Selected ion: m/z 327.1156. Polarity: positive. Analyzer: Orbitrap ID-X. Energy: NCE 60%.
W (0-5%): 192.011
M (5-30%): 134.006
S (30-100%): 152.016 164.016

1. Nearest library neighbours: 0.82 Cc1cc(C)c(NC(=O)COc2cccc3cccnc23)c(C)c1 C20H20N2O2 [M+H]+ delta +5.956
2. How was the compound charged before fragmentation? [M+H]+
3. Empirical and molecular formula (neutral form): C18H18N2O2S
4. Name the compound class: Thienopyridines
5. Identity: 2-{4-OXO-4H,5H-THIENO[3,2-C]PYRIDIN-5-YL}-N-[3-(PROPAN-2-YL)PHENYL]ACETAMIDE
6. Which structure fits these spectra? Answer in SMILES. CC(C)c1cccc(NC(=O)Cn2ccc3sccc3c2=O)c1
